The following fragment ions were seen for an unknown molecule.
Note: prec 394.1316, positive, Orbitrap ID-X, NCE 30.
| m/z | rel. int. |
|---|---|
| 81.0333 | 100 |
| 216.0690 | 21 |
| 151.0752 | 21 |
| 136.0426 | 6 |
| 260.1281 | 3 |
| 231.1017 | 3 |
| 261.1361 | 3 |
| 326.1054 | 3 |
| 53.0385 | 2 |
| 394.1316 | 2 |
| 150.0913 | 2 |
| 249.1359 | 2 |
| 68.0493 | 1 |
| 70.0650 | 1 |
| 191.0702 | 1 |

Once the [M+H]+ adduct is accounted for, M = 394.1316 - 1.0073 = 393.1243 Da.
69 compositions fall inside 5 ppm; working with C19H23NO6S (-0.7 ppm; RDBE 9).
Formulas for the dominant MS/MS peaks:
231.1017 C14H15O3+, loss of C5H9NO3S
216.0690 C9H14NO3S+, loss of C10H10O3
151.0752 C9H11O2+, loss of C10H13NO4S
136.0426 C4H10NO2S+, loss of C15H14O4
81.0333 C5H5O+, loss of C14H19NO5S
Which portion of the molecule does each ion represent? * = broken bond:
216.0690 *N1CCC(S(=O)(=O)Cc2ccco2)C1
151.0752 *Cc1ccc(OC)c(OC)c1
136.0426 *N1CCC(S(*)(=O)=O)C1
81.0333 *Cc1ccco1
Taken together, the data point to c1(OC)ccc(CC(=O)N2CCC(S(=O)(=O)Cc3ccco3)C2)cc1OC (C19H23NO6S).
